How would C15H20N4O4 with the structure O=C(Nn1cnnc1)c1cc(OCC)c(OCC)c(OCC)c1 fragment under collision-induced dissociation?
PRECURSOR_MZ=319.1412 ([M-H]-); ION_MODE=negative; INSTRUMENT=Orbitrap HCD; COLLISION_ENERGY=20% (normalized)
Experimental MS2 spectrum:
# 30-100%
319.141 [C15H19N4O4-]
# 5-30%
290.102 [C13H14N4O4-] 68.025 [C2H2N3-]
# 0-5%
261.063 [C11H9N4O4-]
